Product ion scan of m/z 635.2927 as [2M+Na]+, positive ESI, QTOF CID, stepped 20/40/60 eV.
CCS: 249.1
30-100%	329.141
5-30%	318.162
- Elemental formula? C15H22N4OS
